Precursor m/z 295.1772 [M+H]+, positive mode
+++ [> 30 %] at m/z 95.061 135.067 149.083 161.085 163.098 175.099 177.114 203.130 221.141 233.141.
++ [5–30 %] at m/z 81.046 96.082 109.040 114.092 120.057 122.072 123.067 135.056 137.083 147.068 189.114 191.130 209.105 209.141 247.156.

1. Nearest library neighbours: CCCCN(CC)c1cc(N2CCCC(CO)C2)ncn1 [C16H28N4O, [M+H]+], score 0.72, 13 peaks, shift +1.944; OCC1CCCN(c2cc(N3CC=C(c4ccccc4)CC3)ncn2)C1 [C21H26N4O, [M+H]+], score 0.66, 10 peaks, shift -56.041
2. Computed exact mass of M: 294.1692
3. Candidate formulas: C11H23FN4O4 (-1.4 ppm), C14H22N4O3 (+2.5 ppm), C12H27N2O4P (-3.1 ppm), C13H26O7 (+7.0 ppm), C11H26N4O3S (-9.0 ppm); 14 CHNOPSFCl formulas within 10 ppm
4. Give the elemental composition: C14H22N4O3
5. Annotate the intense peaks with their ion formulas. 233.141 C12H17N4O+; 221.141 C11H17N4O+; 203.130 C11H15N4+; 177.114 C9H13N4+; 175.099 C9H11N4+; 161.085 C8H9N4+; 149.083 C7H9N4+; 135.067 C6H7N4+
6. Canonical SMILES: OCC1CCCN(c2cc(NC3COCC3O)ncn2)C1
7. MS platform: Bruker timsTOF Pro 2
8. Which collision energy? 60 eV
9. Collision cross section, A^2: 171.7
